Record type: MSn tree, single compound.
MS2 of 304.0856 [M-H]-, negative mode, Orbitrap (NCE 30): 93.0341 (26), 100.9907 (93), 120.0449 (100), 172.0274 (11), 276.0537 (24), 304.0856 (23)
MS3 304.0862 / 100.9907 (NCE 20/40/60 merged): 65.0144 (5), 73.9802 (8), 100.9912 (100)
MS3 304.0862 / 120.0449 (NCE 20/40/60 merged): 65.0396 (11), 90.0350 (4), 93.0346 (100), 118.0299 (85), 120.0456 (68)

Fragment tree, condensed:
C15H15ClN3O2-, minus C12H13NO2 gives C3H2ClN2-
C15H15ClN3O2-, minus C8H9ClN2O gives C7H6NO-
Formula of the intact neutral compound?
C15H16ClN3O2
Identify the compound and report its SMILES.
CC(C(=O)NC1CCOc2ccccc21)n1cc(Cl)cn1
